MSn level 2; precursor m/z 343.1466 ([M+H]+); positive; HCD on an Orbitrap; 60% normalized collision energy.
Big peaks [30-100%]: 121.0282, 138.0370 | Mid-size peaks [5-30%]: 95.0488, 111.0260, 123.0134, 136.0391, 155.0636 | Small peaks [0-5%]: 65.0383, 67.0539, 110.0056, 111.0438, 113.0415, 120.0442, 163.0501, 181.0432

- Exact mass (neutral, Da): 342.1402
- Which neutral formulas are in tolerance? C16H20F2N2O4 (+0.6 ppm), C19H22N2O2S (-2.6 ppm), C27H18 (-4.5 ppm), C12H22N8S2 (-4.6 ppm); 33 CHNOPSFCl formulas within 5 ppm
- Give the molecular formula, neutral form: C19H22N2O2S
- Annotate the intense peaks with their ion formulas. 138.0370 C7H8NS+; 123.0134 C6H5NS+; 121.0282 C7H5O2+
- Rings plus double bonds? 10
- Candidate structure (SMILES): c1cc(CC)sc1C=NNC(=O)c1ccc(OC2CCCC2)cc1
- Identity: 4-(cyclopentyloxy)-N'-[(5-ethyl-2-thienyl)methylene]benzohydrazide
